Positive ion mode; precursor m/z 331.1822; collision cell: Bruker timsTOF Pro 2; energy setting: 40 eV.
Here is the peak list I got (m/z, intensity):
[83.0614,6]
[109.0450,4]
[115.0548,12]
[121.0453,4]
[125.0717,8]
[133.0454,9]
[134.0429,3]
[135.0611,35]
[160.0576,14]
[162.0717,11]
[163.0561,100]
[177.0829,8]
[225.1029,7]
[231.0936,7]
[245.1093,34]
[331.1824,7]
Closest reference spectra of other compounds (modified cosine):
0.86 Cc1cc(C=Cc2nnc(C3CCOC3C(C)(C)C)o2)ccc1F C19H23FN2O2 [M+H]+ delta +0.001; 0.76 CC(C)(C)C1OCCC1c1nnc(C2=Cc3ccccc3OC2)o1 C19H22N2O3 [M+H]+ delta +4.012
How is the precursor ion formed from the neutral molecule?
[M+H]+
Assigned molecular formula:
C19H23FN2O2
Formula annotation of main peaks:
245.1093 C14H14FN2O+; 177.0829 C10H10FN2+; 135.0611 C9H8F+; 133.0454 C9H6F+; 115.0548 C9H7+
What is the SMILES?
CC(=Cc1nnc(C2CCOC2C(C)(C)C)o1)c1ccccc1F
